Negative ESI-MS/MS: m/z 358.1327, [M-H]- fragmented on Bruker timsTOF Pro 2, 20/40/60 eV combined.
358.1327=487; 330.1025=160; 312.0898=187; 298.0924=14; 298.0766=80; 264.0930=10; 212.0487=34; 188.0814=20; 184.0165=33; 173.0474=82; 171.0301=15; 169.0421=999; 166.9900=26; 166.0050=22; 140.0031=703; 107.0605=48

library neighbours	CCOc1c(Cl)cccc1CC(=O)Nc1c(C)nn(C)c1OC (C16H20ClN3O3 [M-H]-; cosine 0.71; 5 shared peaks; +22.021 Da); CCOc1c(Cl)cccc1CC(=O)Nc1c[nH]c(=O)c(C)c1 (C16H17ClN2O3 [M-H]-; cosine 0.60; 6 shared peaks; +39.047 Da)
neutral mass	359.1401
formula	C19H22ClN3O2
smiles	CCOc1c(Cl)cccc1CC(=O)NC1CCCc2nc(C)ncc21
